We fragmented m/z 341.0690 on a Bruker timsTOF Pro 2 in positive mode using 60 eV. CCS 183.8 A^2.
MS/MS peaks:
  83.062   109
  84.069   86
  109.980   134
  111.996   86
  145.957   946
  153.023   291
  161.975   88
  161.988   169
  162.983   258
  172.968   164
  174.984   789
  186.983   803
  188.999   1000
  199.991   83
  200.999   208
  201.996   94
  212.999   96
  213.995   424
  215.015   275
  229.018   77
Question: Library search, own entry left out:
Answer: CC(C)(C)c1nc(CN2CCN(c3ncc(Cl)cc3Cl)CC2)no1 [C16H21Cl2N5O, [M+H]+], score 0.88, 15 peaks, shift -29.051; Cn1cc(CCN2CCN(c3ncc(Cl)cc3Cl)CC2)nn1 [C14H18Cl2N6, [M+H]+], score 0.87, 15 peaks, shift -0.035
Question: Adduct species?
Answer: [M+H]+
Question: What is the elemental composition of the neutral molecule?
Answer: C13H14Cl2N6O
Question: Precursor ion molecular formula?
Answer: C13H15Cl2N6O+
Question: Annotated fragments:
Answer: 213.995 C8H6Cl2N3+, 188.999 C7H7Cl2N2+, 186.983 C7H5Cl2N2+, 174.984 C6H5Cl2N2+, 145.957 C5H2Cl2N+
Question: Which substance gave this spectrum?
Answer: 1-[4-(3,5-dichloropyridin-2-yl)piperazin-1-yl]-2-(1H-1,2,4-triazol-1-yl)ethan-1-one
Question: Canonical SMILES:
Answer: n1cc(Cl)cc(Cl)c1N1CCN(C(=O)Cn2cncn2)CC1
